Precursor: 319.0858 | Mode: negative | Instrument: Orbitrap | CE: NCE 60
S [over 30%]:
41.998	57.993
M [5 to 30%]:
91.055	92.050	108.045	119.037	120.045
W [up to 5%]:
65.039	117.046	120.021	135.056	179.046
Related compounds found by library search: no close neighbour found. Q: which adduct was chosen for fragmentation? [M+Cl]-. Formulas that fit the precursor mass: C16H16N2O3 (+1.1 ppm), C9H22ClN4O2P (-1.7 ppm), C13H20ClF3O (+3.2 ppm), C14H21O4P (-4.7 ppm); 16 CHNOPSFCl formulas within 5 ppm. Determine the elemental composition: C16H16N2O3. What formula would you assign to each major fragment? 92.050 C6H6N-, 57.993 CNO2-, 41.998 CNO-. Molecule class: Benzoic acids and derivatives. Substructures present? amide, benzene ring. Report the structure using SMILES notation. N(CCc1ccccc1)C(=O)c1cccc(C(=O)NO)c1.
